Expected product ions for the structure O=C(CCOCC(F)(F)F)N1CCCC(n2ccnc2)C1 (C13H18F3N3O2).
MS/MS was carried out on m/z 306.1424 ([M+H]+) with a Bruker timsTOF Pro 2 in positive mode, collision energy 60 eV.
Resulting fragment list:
**Strong (over 30%)** 84.082 [C5H10N+]
**Medium (5 to 30%)** 83.011 [C2H2F3+], 113.022 [C3H4F3O+]
**Weak (up to 5%)** 82.030, 82.066 [C5H8N+], 138.092 [C8H12NO+]
